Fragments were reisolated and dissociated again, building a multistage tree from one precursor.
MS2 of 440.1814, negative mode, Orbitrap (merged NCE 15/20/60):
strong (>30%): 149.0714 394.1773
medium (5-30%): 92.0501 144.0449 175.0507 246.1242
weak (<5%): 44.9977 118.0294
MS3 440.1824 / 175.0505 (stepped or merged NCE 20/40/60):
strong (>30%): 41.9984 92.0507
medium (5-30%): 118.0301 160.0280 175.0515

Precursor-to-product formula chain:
C23H26N3O6-, minus C14H19NO4 gives C9H7N2O2-
{"adduct": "[M+HCOO]-", "formula": "C22H25N3O4", "smiles": "CCOc1ccccc1C(=O)N1CCCC1C(=O)Nc1cccc(C(=O)NC)c1"}
